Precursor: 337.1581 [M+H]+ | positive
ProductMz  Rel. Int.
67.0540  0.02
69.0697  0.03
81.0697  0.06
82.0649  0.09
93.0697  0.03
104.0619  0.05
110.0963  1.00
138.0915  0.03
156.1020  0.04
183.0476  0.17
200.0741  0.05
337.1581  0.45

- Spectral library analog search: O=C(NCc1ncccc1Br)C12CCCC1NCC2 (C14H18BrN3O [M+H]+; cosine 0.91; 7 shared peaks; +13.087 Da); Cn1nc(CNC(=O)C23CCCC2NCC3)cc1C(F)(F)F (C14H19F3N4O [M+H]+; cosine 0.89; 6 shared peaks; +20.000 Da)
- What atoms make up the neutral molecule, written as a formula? C17H24N2O3S
- What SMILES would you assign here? CS(=O)(=O)c1ccccc1CCNC(=O)C12CCCC1NCC2
- Which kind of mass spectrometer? Orbitrap ID-X
- CE: NCE 20/45/60 merged
